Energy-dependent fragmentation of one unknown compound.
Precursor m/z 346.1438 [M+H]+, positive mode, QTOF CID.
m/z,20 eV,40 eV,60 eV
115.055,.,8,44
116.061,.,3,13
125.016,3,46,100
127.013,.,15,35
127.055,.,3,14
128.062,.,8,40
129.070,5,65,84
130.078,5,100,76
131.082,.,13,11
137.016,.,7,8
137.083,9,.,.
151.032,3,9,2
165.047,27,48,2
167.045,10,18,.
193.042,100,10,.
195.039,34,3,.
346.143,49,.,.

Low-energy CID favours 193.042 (C11H10ClO+), whereas high-energy CID favours 125.016 (C7H6Cl+).
1. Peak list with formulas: 193.042 C11H10ClO+; 165.047 C10H10Cl+; 130.078 C10H10+; 129.070 C10H9+; 128.062 C10H8+; 127.055 C10H7+; 125.016 C7H6Cl+; 115.055 C9H7+
2. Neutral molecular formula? C17H20ClN5O
3. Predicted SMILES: NC1CN(C(=O)C2(Cc3ccccc3Cl)CC2)CC1n1ccnn1
4. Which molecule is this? (3R,4S)-1-{1-[(2-chlorophenyl)methyl]cyclopropanecarbonyl}-4-(1H-1,2,3-triazol-1-yl)pyrrolidin-3-amine
